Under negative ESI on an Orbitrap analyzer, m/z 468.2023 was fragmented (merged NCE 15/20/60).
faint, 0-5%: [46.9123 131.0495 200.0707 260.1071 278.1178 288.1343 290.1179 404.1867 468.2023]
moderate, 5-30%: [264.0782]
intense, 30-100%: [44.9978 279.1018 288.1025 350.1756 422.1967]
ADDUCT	[M+HCOO]-
NEUTRAL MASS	423.2046
PRECURSOR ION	C26H30NO7-
FRAGMENTS	350.1756 C22H24NO3-, 288.1025 C19H14NO2-, 279.1018 C18H15O3-
FORMULA	C25H29NO5
RDBE	12
GROUPS	amide; methoxy; benzene ring
SMILES	COCCCNC(=O)C(C)Oc1cc(C)cc2oc(=O)c(Cc3ccccc3)c(C)c12
